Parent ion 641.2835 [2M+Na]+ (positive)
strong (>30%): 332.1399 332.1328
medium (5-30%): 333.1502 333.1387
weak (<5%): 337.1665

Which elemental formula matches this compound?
C18H19N3O2
DBE:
11
Instrument:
Bruker timsTOF Pro 2
Energy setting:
20 eV
CCS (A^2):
237.3
